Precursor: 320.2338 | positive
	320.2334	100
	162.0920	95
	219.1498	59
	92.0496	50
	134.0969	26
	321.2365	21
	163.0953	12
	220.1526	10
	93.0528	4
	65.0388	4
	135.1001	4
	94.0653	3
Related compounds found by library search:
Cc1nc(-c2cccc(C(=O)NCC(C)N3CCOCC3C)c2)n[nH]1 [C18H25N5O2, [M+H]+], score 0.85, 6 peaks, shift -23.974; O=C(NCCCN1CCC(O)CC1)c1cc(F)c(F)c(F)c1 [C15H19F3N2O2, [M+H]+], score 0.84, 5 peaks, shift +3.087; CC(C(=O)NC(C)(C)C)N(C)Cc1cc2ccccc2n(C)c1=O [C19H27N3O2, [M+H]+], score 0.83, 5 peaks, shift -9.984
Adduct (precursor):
[M+H]+
Uncharged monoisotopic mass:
319.2260
What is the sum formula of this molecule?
C18H29N3O2
Anyone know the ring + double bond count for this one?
6
Give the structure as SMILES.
CC(C)Nc1cccc(C(=O)NCCCN2CCC(O)CC2)c1
Which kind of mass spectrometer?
Bruker timsTOF Pro 2
CE:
stepped 20/40/60 eV
Collision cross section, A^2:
186.0
